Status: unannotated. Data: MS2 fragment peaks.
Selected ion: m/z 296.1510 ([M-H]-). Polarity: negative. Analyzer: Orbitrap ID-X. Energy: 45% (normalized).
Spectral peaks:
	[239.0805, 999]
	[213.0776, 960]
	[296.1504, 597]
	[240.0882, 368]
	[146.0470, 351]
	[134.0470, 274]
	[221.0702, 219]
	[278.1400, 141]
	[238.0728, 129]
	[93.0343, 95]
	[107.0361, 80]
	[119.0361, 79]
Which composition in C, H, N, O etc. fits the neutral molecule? C16H19N5O
Functional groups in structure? phenol; benzene ring; pyrazole; pyrimidine
What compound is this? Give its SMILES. CC(C)(C)n1nc(Cc2ccccc2O)c2c(N)ncnc21
What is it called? 2OH-BNPP1
